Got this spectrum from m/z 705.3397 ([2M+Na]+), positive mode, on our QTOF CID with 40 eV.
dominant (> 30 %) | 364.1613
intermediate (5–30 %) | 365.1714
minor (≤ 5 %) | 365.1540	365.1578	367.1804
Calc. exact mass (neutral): 341.1739. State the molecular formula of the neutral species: C19H23N3O3. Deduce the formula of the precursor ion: C38H46N6NaO6+.
